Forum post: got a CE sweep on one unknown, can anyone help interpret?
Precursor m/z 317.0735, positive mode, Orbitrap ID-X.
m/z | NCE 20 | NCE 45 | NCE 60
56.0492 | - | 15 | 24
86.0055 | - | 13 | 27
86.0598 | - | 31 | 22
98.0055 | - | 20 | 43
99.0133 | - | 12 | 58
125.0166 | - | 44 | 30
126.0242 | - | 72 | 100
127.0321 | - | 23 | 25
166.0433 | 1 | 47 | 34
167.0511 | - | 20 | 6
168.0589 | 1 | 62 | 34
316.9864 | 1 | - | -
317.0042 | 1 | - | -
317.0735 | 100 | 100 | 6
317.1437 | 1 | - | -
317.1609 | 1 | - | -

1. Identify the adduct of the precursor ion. [M+H]+
2. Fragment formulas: 168.0589 C7H10N3S+, 167.0511 C7H9N3S+, 166.0433 C7H8N3S+, 99.0133 C4H5NS+, 98.0055 C4H4NS+, 86.0598 C4H8NO+, 86.0055 C3H4NS+, 56.0492 C3H6N+
3. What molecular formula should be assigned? C11H16N4O3S2
4. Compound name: 4-({6-ETHYL-2-METHYLIMIDAZO[2,1-B][1,3,4]THIADIAZOL-5-YL}SULFONYL)MORPHOLINE
5. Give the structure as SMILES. CCc1nc2sc(C)nn2c1S(=O)(=O)N1CCOCC1
